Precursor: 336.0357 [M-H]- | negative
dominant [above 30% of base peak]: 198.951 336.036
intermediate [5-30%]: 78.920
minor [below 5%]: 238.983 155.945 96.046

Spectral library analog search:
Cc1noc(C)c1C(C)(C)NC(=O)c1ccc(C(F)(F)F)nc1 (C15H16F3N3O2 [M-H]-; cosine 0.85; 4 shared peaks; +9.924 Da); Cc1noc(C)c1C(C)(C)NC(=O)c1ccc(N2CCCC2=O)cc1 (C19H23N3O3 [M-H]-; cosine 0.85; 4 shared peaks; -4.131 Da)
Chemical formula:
C14H16BrN3O2
The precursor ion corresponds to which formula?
C14H15BrN3O2-
m/z 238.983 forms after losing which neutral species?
C5H7NO
Moieties:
amide; pyridine; aryl bromide
Top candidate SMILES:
Cc1noc(C)c1C(C)(C)NC(=O)c1cncc(Br)c1
MS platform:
Bruker timsTOF Pro 2
Which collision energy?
stepped 20/40/60 eV
CCS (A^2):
169.5
